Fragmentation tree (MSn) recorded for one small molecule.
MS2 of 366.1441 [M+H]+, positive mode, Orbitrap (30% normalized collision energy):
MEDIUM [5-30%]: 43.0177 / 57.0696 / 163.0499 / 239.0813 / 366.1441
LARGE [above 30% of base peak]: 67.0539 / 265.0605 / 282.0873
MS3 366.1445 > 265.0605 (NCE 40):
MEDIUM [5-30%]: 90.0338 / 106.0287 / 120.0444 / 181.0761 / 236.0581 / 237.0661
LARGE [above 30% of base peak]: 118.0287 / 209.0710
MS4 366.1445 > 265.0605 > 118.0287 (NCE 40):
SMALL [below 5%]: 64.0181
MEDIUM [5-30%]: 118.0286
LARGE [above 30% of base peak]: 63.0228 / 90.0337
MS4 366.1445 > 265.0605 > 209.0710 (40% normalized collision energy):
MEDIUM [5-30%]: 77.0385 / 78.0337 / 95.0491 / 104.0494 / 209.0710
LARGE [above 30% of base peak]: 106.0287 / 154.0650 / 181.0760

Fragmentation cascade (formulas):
C20H20N3O4+ -(C5H11NO)-> C15H9N2O3+ -(C2O2)-> C13H9N2O+
formula: C20H19N3O4
smiles: O=C(NC(CO)C1CC1)c1ccc2c(=O)n(-c3ccccc3)c(=O)[nH]c2c1
